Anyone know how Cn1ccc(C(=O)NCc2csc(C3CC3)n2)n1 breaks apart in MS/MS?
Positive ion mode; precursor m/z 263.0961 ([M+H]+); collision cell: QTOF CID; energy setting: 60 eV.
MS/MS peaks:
mz = { 68.050, 70.996, 109.040, 123.013, 138.038 };
rel_int = { 7, 66, 100, 2, 5 };
ann = ["", "", "C5H5N2O+", "C6H5NS+", "C7H8NS+"]
